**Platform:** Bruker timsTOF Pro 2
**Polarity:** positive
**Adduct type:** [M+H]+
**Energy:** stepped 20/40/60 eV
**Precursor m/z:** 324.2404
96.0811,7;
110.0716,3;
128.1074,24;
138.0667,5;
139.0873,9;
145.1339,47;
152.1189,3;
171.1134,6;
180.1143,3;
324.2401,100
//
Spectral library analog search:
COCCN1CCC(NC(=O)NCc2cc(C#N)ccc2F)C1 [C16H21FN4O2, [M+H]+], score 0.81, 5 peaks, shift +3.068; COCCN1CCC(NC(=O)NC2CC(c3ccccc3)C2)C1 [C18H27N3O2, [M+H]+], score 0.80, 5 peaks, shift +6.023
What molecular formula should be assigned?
C16H29N5O2
Assign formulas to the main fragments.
171.1134 C8H15N2O2+, 145.1339 C7H17N2O+, 139.0873 C7H11N2O+, 128.1074 C7H14NO+, 96.0811 C6H10N+
Identify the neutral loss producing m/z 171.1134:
C8H15N3
Calculate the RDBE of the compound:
5
Elucidated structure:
COCCN1CCC(NC(=O)Nc2c(C)nn(C(C)C)c2C)C1
